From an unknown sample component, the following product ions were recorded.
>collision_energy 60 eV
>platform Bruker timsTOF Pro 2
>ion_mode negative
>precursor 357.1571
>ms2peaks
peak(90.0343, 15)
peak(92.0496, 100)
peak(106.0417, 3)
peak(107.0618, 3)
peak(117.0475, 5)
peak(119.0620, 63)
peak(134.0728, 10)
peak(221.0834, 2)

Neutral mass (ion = [M-H]-): 357.1571 + 1.0073 = 358.1644 Da.
10 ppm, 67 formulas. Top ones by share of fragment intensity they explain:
C18H22N4O4 +0.8 ppm, 100%
C11H22N10O2S -1.2 ppm, 100%
C15H23FN4O5 -2.4 ppm, 100%
C19H18N8 -3.0 ppm, 100%
C12H23N8O3P +3.6 ppm, 100%
Coverage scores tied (C18H22N4O4, C19H18N8); formula set to C18H22N4O4 (+0.8 ppm, RDBE 10).
Observed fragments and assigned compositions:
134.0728 C7H8N3-, loss of C11H13NO4
119.0620 C7H7N2-, loss of C11H14N2O4
117.0475 C7H5N2-, loss of C11H16N2O4
107.0618 C6H7N2-, loss of C12H14N2O4
92.0496 C6H6N-, loss of C12H15N3O4
90.0343 C6H4N-, loss of C12H17N3O4
Substructures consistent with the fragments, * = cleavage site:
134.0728 *NC1CCCc2cn(*)nc21
119.0620 *C1CCCc2cn(*)nc21
117.0475 *C1CCCc2cn(*)nc21
92.0496 *c1ccc(*)c(C)n1
Record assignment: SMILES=COCCn1cc2c(n1)C(NC(=O)c1ccc(C(=O)O)c(C)n1)CCC2; formula=C18H22N4O4
